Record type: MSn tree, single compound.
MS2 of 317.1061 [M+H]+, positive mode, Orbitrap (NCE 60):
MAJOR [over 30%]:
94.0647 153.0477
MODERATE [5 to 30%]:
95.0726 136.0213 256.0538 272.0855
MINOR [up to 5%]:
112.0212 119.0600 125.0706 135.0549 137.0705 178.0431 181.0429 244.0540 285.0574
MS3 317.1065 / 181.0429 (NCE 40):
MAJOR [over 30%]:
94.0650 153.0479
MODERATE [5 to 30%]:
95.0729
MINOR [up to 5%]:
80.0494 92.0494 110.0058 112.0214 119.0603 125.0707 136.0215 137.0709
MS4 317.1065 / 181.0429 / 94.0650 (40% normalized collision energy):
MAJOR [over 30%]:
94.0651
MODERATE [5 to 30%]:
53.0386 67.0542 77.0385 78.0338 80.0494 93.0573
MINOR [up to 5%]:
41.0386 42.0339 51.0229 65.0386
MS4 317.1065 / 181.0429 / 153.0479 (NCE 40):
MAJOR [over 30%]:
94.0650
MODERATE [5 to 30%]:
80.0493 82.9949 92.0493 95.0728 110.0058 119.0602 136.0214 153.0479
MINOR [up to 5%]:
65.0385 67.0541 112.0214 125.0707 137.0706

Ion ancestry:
C15H17N4O2S+, minus C7H8N2O gives C8H9N2OS+, minus C2HNOS gives C6H8N+
C15H17N4O2S+, minus C7H8N2O gives C8H9N2OS+, minus CO gives C7H9N2S+
FORMULA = C15H16N4O2S
SMILES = C(Sc1nc(C)cc(C)n1)C(=O)Nc1oc(C)c(C)c1C#N
